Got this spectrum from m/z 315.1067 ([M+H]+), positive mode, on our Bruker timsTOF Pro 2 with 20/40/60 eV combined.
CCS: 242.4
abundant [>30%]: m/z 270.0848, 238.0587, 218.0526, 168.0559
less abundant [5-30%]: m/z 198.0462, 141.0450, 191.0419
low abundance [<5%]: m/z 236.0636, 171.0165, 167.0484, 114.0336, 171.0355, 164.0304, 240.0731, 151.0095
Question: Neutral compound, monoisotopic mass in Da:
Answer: 314.0991
Question: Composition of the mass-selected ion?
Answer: C13H14F3N4O2+
Question: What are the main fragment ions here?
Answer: 270.0848 C12H11F3N3O+; 238.0587 C11H7F3N3+; 218.0526 C11H6F2N3+; 171.0165 C7H2F3N2+; 168.0559 C10H6N3+
Question: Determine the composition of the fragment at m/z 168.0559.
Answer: C10H6N3+
Question: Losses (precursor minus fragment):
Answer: CH3NO (formamide (or NH3 + CO)) to 270.0848
Question: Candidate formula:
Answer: C13H13F3N4O2
Question: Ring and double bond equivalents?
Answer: 8
Question: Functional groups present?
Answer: amide; methoxy; aniline nitrogen; nitrile; pyridine; pyrrolidine; trifluoromethyl
Question: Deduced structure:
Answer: COC1CC(C(N)=O)N(c2nc(C(F)(F)F)ccc2C#N)C1
